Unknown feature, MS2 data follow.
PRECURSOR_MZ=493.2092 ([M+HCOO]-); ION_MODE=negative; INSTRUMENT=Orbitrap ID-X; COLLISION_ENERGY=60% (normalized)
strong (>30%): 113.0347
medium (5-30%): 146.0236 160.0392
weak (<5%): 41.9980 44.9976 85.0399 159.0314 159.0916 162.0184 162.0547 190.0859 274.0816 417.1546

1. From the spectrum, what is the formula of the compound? C25H28N4O4
2. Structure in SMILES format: COc1ccc(OC)c2c1cc(C(=O)NC(C)C(=O)NCCc1c[nH]c3ccccc13)n2C
